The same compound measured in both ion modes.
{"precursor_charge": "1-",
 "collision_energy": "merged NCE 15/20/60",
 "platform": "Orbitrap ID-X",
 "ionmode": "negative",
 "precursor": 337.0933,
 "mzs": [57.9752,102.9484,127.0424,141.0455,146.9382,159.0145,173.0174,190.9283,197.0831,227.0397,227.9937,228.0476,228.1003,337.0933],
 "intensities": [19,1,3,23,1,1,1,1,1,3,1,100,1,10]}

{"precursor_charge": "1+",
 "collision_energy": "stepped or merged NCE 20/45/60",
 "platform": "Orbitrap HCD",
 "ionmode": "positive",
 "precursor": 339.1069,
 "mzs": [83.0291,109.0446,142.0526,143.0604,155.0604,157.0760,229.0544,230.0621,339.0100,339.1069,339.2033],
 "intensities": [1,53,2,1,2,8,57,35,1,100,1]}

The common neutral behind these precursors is 338.1006 from 337.0933 as [M-H]-; 338.0996 from 339.1069 as [M+H]+.
Determine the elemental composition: C18H15FN4S. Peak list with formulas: from the [M-H]- precursor, 228.0476 C11H8N4S-, 227.0397 C11H7N4S-. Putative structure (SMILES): Cn1c(SCc2ccc(F)cc2)nnc1-c1c[nH]c2ccccc12.
